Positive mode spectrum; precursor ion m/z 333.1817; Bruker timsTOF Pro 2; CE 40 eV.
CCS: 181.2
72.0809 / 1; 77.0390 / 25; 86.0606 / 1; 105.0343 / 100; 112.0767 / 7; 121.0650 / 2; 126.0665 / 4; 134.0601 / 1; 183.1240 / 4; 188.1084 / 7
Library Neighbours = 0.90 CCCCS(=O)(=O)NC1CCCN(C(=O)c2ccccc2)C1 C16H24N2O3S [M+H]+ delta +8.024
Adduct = [M+H]+
Neutral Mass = 332.1736
Formula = C18H24N2O4
Fragments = 188.1084 C12H14NO+, 126.0665 C7H10O2+, 112.0767 C6H10NO+, 105.0343 C7H5O+, 77.0390 C6H5+
Diagnostic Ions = 105.0343 = benzoyl; 77.0390 = phenyl
Smiles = CC(C)C(NC(=O)C1CCN(C(=O)c2ccccc2)CC1)C(=O)O
